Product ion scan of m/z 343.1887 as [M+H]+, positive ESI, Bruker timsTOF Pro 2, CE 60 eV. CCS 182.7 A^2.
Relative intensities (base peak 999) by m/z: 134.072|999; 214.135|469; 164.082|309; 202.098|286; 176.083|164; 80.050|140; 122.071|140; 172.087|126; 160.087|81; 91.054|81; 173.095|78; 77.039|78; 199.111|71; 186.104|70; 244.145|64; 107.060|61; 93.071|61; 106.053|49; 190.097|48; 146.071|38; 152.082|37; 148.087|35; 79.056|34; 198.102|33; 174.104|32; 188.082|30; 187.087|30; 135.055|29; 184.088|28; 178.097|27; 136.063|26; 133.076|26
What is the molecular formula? C17H22N6O2
Structure, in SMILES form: Cn1c(C2C(C3CC3)CCN2c2ncc3c(n2)CCOC3)n[nH]c1=O
